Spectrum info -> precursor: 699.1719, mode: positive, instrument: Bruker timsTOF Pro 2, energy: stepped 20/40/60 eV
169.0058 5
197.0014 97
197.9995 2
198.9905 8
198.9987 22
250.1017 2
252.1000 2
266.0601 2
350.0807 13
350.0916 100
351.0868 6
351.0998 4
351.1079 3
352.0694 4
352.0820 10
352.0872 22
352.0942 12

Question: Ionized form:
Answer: [2M+H]+
Question: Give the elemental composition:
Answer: C16H16ClN3O4
Question: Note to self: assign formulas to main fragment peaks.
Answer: 197.0014 C9H6ClO3+, 169.0058 C8H6ClO2+
Question: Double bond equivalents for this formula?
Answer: 10
Question: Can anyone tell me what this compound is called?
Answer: 3-[1-(8-chloro-2,3-dihydro-1,4-benzodioxine-6-carbonyl)pyrrolidin-2-yl]-5-methyl-1,2,4-oxadiazole
Question: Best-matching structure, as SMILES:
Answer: C1(c2noc(C)n2)CCCN1C(=O)c1cc(Cl)c2c(c1)OCCO2
